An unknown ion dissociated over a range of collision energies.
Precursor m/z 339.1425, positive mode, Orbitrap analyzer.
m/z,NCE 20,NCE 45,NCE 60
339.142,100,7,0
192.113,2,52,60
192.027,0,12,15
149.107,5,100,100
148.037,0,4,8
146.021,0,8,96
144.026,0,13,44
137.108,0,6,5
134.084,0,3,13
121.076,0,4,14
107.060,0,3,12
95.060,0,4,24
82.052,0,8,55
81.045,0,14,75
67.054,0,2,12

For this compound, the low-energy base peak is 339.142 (C16H18F3N4O+) and the high-energy base peak is 149.107 (C9H13N2+).
Which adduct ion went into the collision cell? [M+H]+
Which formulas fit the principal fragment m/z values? 192.113 C10H14N3O+, 149.107 C9H13N2+, 146.021 C6H3F3N+, 134.084 C8H10N2+, 121.076 C7H9N2+, 107.060 C6H7N2+, 95.060 C5H7N2+, 82.052 C4H6N2+
Candidate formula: C16H17F3N4O
Best-matching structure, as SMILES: O=C(c1ncccc1C(F)(F)F)N1CCC(Cc2ncc[nH]2)CC1
Exam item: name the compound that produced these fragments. 2-{4-[(1H-imidazol-2-yl)methyl]piperidine-1-carbonyl}-3-(trifluoromethyl)pyridine
